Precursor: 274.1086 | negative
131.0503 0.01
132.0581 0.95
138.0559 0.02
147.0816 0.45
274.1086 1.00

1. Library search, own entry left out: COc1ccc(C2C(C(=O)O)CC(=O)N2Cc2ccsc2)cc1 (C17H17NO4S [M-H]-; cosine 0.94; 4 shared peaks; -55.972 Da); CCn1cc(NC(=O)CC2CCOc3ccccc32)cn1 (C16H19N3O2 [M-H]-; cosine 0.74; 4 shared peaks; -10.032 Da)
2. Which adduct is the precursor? [M-H]-
3. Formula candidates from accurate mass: C15H17NO4 (+0.4 ppm), C8H17N7O2S (-2.1 ppm), C13H14FN5O (-8.6 ppm); 18 CHNOPSFCl formulas within 10 ppm
4. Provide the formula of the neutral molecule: C15H17NO4
5. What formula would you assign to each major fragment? 147.0816 C10H11O-, 132.0581 C9H8O-
6. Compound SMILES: COc1ccc(C2C(C(=O)O)CC(=O)N2C2CC2)cc1
7. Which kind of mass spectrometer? Bruker timsTOF Pro 2
8. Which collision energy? 20 eV
9. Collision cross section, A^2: 171.8
